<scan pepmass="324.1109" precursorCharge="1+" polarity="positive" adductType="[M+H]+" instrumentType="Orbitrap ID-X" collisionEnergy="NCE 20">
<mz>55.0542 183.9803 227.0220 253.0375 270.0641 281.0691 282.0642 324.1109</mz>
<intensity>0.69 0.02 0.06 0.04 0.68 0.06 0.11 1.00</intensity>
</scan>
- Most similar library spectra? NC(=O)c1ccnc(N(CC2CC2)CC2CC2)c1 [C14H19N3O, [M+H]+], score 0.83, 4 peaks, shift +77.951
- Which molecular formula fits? C15H18ClN3O3
- Precursor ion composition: C15H19ClN3O3+
- Structure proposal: O=C(c1ccc([N+](=O)[O-])cc1Cl)N1CCN(CC2CC2)CC1
